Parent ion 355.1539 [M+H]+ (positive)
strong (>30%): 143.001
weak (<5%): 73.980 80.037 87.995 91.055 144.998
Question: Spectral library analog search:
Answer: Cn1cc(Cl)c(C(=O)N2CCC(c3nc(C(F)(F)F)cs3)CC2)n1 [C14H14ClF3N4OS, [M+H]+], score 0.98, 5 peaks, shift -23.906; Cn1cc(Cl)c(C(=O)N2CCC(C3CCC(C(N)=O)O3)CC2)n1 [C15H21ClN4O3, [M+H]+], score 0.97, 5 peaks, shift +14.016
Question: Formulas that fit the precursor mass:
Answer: C16H23ClN4O3 (+2.1 ppm), C14H22N6O3S (-2.2 ppm), C15H28Cl2N2O3 (-3.0 ppm), C15H31O3PS2 (+4.0 ppm), C9H20ClFN10O2 (+6.5 ppm); 74 CHNOPSFCl formulas within 10 ppm
Question: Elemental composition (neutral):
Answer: C16H23ClN4O3
Question: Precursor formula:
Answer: C16H24ClN4O3+
Question: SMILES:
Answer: Cn1cc(Cl)c(C(=O)N2CCC(CC3OCCC3C(N)=O)CC2)n1
Question: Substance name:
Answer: (2R,3R)-2-{[1-(4-chloro-1-methyl-1H-pyrazole-3-carbonyl)piperidin-4-yl]methyl}oxolane-3-carboxamide
Question: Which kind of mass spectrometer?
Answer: Bruker timsTOF Pro 2
Question: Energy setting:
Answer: 60 eV
Question: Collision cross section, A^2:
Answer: 182.4
